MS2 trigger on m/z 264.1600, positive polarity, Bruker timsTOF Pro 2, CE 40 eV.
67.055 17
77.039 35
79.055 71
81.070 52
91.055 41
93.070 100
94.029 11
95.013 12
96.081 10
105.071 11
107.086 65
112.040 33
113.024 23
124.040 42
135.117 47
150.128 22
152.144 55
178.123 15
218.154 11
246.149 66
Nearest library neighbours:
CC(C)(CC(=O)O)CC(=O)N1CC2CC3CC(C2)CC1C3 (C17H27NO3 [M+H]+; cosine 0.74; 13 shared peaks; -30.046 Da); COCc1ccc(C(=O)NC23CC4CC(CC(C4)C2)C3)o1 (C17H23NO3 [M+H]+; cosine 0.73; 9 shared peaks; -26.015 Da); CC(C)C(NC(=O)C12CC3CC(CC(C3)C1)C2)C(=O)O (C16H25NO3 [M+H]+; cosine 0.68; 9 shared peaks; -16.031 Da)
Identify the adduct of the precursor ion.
[M+H]+
Assigned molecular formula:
C15H21NO3
Identify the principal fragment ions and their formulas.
246.149 C15H20NO2+; 93.070 C7H9+; 79.055 C6H7+
Which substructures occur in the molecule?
carboxylic acid; amide; piperidine
Predicted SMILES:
O=C(O)C1CC1C(=O)N1CCCC2(CC=CCC2)C1
